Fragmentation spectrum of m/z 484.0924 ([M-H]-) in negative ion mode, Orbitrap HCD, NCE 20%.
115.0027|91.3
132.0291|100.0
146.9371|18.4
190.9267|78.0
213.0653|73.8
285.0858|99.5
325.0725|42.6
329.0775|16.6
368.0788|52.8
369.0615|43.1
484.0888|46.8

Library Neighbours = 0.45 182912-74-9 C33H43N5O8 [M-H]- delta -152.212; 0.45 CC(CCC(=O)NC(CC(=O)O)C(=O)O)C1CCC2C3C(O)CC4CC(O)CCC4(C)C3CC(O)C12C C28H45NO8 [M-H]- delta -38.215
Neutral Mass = 485.0990
Formula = C23H20ClN3O7
Smiles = O=C(O)CC(NC(=O)C(Cc1cc(=O)[nH]c2ccccc12)NC(=O)c1ccc(Cl)cc1)C(=O)O
